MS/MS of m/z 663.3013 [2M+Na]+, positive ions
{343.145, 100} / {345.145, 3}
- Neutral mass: 320.1558
- Anyone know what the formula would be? C17H24N2O2S
- Main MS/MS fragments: 343.145 C17H24N2NaO2S+
- Which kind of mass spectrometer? Bruker timsTOF Pro 2
- CE: 60 eV
- Collision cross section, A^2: 262.7
